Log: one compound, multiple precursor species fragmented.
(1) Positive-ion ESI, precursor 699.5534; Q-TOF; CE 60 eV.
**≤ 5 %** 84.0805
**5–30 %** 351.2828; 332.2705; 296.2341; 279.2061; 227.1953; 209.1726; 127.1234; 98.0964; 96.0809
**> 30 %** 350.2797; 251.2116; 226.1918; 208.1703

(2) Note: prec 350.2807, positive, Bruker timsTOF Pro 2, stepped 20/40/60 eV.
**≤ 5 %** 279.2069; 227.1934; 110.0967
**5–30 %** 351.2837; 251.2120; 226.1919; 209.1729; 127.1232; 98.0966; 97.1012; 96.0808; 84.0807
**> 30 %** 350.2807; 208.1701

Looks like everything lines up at 349.2731 from 699.5534 as [2M+H]+; 349.2734 from 350.2807 as [M+H]+ neutral.
Which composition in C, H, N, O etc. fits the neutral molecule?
C20H35N3O2
Label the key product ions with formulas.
from the [M+H]+ precursor, 226.1919 C12H24N3O+, 208.1701 C13H22NO+, 98.0966 C6H12N+, 96.0808 C6H10N+, 84.0807 C5H10N+
2D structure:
CC1CN(C(=O)CC2CCCCC2)CC1CNCC(=O)NCC1CC1
Name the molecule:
rac-2-({[(3R,4S)-1-(2-cyclohexylacetyl)-4-methylpyrrolidin-3-yl]methyl}amino)-N-(cyclopropylmethyl)acetamide
